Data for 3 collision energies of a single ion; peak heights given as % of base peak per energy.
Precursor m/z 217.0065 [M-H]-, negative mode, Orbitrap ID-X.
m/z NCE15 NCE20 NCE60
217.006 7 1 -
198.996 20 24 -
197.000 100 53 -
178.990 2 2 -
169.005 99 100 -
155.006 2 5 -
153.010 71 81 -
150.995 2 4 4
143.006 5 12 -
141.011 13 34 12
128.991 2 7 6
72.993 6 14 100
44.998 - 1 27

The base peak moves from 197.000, C9H6ClO3-, at the lowest energy to 72.993, C2HO3-, at the highest.
1. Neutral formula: C9H8ClFO3
2. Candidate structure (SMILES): C(c1c(F)cccc1Cl)C(O)C(=O)O
3. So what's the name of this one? 3-(2-chloro-6-fluorophenyl)-2-hydroxypropanoic acid
